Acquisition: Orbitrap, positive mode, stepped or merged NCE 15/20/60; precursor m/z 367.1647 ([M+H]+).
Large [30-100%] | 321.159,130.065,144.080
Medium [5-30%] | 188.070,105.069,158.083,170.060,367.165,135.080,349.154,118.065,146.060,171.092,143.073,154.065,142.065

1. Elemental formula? C21H22N2O4
2. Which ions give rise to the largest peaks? 321.159 C20H21N2O2+, 188.070 C11H10NO2+, 144.080 C10H10N+, 130.065 C9H8N+, 105.069 C8H9+
3. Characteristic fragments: 130.065 = indolylmethyl (quinolinium)
4. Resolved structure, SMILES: Cc1ccc(C)c(OCC(=O)NC(Cc2c[nH]c3ccccc23)C(=O)O)c1
